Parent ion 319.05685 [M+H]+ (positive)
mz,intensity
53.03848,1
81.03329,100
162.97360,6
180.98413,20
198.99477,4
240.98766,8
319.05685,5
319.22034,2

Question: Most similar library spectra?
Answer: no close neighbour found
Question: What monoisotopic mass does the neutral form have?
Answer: 318.0497
Question: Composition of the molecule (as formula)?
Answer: C15H14N2O2S2
Question: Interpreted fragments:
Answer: 240.98766 C12H5N2S2+, 180.98413 C10HN2S+, 81.03329 C5H5O+
Question: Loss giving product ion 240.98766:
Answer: C3H10O2
Question: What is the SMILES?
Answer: c1(Cn2c(SC)nc3sc4c(c3c2=O)CCC4)ccco1
Question: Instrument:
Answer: Orbitrap ID-X
Question: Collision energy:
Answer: 20% (normalized)
